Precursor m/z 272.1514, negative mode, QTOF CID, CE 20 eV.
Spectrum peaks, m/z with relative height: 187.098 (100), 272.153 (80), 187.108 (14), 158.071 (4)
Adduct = [M-H]-
Neutral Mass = 273.1590
Fragments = 187.098 C10H11N4-, 158.071 C9H8N3-
Formula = C14H19N5O
Rdbe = 8
Smiles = CN(C)CC(=O)NCCc1nc(-c2ccccc2)n[nH]1
